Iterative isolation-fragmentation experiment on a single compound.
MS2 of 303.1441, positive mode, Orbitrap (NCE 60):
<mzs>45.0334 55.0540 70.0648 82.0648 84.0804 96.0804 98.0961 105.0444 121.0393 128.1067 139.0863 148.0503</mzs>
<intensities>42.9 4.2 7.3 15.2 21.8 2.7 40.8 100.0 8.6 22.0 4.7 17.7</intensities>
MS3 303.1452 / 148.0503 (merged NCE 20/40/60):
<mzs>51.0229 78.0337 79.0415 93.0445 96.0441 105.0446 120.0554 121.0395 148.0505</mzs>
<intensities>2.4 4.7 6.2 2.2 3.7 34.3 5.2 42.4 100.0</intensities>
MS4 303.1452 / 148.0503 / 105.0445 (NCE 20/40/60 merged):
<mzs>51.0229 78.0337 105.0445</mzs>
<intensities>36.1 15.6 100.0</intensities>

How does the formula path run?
C15H19N4O3+, minus C8H13NO2 gives C7H6N3O+, minus CHNO gives C6H5N2+
{"adduct": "[M+H]+", "formula": "C15H18N4O3", "name": "2-METHOXY-1-{2-[3-(PYRIDIN-3-YL)-1,2,4-OXADIAZOL-5-YL]PIPERIDIN-1-YL}ETHAN-1-ONE", "smiles": "COCC(=O)N1CCCCC1c1nc(-c2cccnc2)no1"}
